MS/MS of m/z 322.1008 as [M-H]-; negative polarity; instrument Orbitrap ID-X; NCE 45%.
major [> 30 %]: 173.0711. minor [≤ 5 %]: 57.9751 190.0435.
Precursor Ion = C18H16N3OS-
Formula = C18H17N3OS
Rdbe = 12
Smiles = c1cccc(CCC(=O)Nc2nnc(-c3ccccc3C)s2)c1
